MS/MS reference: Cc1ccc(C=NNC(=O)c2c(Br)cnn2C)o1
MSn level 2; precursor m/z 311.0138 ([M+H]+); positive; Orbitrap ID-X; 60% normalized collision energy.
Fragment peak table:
mz: 204.9608 h: 0.66
mz: 186.9501 h: 1.00
mz: 131.9443 h: 0.05
mz: 108.0443 h: 0.21
mz: 80.0368 h: 0.19
mz: 53.0385 h: 0.16
